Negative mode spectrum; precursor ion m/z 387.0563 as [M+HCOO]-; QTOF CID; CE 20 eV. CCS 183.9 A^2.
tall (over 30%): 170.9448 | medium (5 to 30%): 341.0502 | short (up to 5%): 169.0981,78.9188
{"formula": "C14H19BrN2O3", "fragments": "341.0502 C14H18BrN2O3-, 170.9448 C6H4BrO-", "neutral_losses": "CH2O2 (formic acid from the adduct) to 341.0502", "groups": "amide, benzene ring, aryl bromide", "smiles": "CC(C)NC(=O)CNC(=O)CCOc1cccc(Br)c1", "name": "3-(3-bromophenoxy)-N-{[(propan-2-yl)carbamoyl]methyl}propanamide"}
